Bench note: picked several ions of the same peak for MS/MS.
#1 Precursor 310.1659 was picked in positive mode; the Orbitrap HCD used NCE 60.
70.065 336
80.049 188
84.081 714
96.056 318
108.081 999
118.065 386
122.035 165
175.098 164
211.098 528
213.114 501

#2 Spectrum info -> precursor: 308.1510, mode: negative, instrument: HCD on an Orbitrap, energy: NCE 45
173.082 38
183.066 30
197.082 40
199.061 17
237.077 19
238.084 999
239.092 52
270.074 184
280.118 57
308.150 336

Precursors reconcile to 309.1586 from 310.1659 as [M+H]+; 309.1583 from 308.1510 as [M-H]-.
- Which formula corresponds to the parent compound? C17H19N5O
- Major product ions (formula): from the [M-H]- precursor, 280.118 C15H14N5O-; 239.092 C13H11N4O-; 238.084 C13H10N4O-; 197.082 C11H9N4-; 183.066 C10H7N4-
- Substance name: 2-(3-METHYLPHENYL)-5-[(PYRROLIDIN-1-YL)METHYL]-4H,7H-[1,2,4]TRIAZOLO[1,5-A]PYRIMIDIN-7-ONE
- Suggested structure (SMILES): Cc1cccc(-c2nc3nc(CN4CCCC4)cc(=O)n3[nH]2)c1
